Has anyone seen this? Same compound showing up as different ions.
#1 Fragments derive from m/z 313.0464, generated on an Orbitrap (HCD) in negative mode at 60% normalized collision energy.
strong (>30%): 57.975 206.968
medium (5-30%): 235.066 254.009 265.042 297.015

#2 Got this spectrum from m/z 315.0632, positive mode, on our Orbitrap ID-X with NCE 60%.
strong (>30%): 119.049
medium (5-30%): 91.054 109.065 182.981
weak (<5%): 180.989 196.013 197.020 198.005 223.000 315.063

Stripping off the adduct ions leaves 314.0537 from 313.0464 as [M-H]-; 314.0559 from 315.0632 as [M+H]+.
formula: C16H14N2OS2
fragments: from the [M+H]+ precursor, 180.989 C7H5N2S2+, 119.049 C8H7O+, 91.054 C7H7+
smiles: CSc1nc2ccc(NC(=O)c3ccccc3C)cc2s1
name: 2-methyl-N-[2-(methylsulfanyl)-1,3-benzothiazol-6-yl]benzamide
